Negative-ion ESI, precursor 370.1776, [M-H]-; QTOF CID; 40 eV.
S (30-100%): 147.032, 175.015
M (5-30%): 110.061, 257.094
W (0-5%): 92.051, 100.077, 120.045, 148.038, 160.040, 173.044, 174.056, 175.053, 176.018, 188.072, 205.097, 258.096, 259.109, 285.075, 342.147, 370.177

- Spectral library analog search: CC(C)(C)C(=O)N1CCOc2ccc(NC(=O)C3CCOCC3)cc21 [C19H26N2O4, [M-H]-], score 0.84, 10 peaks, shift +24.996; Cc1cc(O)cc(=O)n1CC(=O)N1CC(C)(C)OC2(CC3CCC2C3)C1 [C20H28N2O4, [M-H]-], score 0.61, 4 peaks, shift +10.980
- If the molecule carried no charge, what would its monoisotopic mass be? 371.1845
- Give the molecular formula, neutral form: C20H25N3O4
- What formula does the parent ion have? C20H24N3O4-
- Proposed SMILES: Cc1noc(C)c1CC(=O)Nc1ccc2c(c1)N(C(=O)C(C)(C)C)CCO2
- Assigned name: 2-(3,5-dimethyl-1,2-oxazol-4-yl)-N-[4-(2,2-dimethylpropanoyl)-3,4-dihydro-2H-1,4-benzoxazin-6-yl]acetamide
